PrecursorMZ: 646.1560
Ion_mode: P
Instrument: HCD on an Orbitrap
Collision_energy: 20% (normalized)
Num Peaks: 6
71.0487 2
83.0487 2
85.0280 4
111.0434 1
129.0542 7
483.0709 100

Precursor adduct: [M+NH4]+. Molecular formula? C33H24O13. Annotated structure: CC1OC(Oc2ccc3ccc(=O)oc3c2-c2c(O)ccc3cc(Oc4ccc5ccc(=O)oc5c4)c(=O)oc23)C(O)C(O)C1O. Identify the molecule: Edgeworoside A. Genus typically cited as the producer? Edgeworthia.
